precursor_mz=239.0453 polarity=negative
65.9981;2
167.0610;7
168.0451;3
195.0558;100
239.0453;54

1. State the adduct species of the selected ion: [M-H]-
2. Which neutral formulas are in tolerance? C8H9ClN6O (-0.3 ppm), C8H8F4N2O2 (+1.6 ppm), C13H8N2O3 (-3.8 ppm); 10 CHNOPSFCl formulas within 5 ppm
3. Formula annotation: C13H8N2O3
4. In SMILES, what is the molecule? n1cccc2ccc3c(=O)c(C(=O)O)c[nH]c3c12
5. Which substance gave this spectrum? 1,4-DPCA
6. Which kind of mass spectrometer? Orbitrap ID-X
7. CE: NCE 20/30/60 merged
